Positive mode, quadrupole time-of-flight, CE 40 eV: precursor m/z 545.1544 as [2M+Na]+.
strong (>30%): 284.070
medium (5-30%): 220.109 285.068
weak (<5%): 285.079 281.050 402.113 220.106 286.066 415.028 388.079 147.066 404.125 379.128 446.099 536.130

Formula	C14H15NO2S
Rdbe	8
Smiles	c1(C)cc(C)cc(CS(=O)(=O)c2ccccn2)c1
Name	2-[(3,5-dimethylphenyl)methanesulfonyl]pyridine
